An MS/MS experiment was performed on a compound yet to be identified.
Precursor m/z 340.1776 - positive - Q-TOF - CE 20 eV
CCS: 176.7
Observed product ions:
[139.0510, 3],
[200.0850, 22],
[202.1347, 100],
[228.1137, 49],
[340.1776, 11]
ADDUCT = [M+H]+
FRAGMENTS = 228.1137 C13H14N3O+; 202.1347 C12H16N3+; 139.0510 C6H7N2O2+
FORMULA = C18H21N5O2
SMILES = Cc1cc(CNC(=O)N2CCCN(c3ccccc3C#N)CC2)no1
